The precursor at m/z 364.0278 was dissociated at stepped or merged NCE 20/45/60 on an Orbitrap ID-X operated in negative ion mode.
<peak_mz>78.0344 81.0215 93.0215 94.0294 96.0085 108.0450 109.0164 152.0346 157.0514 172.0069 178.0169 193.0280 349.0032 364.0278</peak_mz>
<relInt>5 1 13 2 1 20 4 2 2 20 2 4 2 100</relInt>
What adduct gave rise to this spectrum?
[M-H]-
Provide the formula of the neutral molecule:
C14H12ClN5O3S
Enter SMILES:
COc1cncc(S(=O)(=O)Nc2ccn(-c3ncccc3Cl)n2)c1
